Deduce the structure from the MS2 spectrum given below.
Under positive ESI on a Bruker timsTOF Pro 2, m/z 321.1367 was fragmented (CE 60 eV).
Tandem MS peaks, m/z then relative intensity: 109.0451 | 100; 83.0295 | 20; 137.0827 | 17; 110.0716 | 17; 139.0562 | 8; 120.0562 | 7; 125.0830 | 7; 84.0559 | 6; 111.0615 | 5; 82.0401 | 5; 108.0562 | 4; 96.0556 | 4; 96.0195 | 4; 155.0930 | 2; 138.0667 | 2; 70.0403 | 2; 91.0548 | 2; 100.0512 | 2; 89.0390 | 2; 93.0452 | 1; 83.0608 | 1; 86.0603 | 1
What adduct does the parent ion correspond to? [M+H]+. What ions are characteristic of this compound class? 109.0451 = fluorobenzyl. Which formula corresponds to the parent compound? C15H17FN4O3. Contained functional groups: amide; methoxy; benzene ring; aryl fluoride. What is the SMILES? COc1ccc(F)cc1CC(=O)NC1CCOC1c1ncn[nH]1.
